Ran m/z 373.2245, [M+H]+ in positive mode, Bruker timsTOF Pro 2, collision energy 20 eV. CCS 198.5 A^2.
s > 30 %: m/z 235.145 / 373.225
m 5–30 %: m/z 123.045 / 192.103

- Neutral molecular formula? C20H28N4O3
- Substructures: amide; tertiary amine; piperidine; furan
- Give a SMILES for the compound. Cc1cc(C(=O)NC2CCN(Cc3nc(C4CCCC4)no3)CC2)c(C)o1
